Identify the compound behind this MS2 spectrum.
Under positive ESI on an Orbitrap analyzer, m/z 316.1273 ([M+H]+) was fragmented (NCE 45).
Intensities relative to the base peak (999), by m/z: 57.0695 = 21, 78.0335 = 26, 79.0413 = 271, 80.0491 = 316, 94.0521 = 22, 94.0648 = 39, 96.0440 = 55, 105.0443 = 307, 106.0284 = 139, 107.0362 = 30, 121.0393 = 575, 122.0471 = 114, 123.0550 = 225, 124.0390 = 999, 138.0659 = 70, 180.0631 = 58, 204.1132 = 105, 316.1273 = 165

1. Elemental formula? C14H16F3N3O2
2. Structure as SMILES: CC(C)CC1=NN(C(=O)c2ccncc2)C(O)(C(F)(F)F)C1
